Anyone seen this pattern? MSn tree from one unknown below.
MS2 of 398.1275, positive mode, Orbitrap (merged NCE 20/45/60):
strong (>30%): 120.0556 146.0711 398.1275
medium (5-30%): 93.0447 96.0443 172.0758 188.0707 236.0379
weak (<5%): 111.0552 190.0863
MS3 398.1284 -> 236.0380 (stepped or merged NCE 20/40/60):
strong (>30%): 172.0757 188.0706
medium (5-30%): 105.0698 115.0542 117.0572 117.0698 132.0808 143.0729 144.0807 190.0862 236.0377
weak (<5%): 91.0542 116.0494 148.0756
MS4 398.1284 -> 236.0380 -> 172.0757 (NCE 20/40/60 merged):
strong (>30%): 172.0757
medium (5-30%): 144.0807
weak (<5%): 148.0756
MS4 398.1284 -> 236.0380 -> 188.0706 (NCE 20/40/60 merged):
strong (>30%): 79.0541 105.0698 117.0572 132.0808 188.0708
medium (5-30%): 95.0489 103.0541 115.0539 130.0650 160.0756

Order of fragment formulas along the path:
C19H20N5O3S+ -(C8H10N4)-> C11H10NO3S+ -(O2S)-> C11H10NO+
C19H20N5O3S+ -(C8H10N4)-> C11H10NO3S+ -(OS)-> C11H10NO2+
Adduct: [M+H]+
Formula: C19H19N5O3S
Smiles: O=S(=O)(NC(C)c1nnc2ccccn12)c1cc2c3c(c1)CC(=O)N3CCC2
